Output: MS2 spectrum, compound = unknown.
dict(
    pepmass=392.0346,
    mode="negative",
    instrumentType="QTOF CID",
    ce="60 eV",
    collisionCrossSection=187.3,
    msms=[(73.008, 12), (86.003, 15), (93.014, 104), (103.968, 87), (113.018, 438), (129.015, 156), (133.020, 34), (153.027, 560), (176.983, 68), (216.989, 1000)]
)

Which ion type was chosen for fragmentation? [M-H]-. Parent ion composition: C17H12F2N3O2S2-. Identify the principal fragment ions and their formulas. 176.983 C6H3F2O2S-, 93.014 C6H2F-. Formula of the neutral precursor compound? C17H13F2N3O2S2. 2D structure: O=S(=O)(Nc1nnc(C2(c3ccccc3)CC2)s1)c1cc(F)cc(F)c1.
